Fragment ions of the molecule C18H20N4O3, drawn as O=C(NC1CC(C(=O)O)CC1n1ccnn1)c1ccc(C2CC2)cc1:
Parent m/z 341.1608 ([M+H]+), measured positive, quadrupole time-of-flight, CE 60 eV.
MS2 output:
strong (>30%): 145.0665 115.0549 91.0550
medium (5-30%): 117.0705
CCS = 182.5
